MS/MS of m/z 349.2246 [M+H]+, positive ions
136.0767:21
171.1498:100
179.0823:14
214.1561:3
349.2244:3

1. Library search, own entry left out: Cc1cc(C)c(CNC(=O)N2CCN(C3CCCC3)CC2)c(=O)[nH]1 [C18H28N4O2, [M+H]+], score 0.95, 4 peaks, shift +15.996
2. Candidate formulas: C11H28N10OS (+1.4 ppm), C18H28N4O3 (+3.4 ppm), C17H32O7 (+7.2 ppm), C11H25FN10O2 (+7.8 ppm); 20 CHNOPSFCl formulas within 10 ppm
3. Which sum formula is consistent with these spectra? C18H28N4O3
4. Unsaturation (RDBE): 7
5. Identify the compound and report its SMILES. Cc1cc(C)c(CNC(=O)N2CCN(CC3CCCO3)CC2)c(=O)[nH]1
6. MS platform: Bruker timsTOF Pro 2
7. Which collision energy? 20 eV
